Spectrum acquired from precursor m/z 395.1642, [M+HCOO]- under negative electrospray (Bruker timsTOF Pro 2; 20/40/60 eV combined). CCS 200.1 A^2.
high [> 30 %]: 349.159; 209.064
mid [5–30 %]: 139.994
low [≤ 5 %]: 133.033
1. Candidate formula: C18H26N2O3S
2. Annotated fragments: 349.159 C18H25N2O3S-, 209.064 C11H13O2S-, 139.994 C6H4O2S-, 133.033 C5H9O2S-
3. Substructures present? amide, sulfone, secondary amine, benzene ring, pyrrolidine
4. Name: 4-(cyclopentanesulfonyl)-N-[2-(pyrrolidin-3-yl)ethyl]benzamide
5. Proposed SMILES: O=C(NCCC1CCNC1)c1ccc(S(=O)(=O)C2CCCC2)cc1
